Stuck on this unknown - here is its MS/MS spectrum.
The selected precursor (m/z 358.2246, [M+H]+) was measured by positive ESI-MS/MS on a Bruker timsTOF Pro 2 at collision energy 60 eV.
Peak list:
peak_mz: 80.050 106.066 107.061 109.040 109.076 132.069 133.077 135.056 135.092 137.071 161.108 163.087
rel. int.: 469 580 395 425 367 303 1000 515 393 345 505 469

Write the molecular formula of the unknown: C19H27N5O2. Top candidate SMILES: CCn1cc(C(=O)N2CCC(n3cc(C)cn3)C2)c(C2CCOCC2)n1.
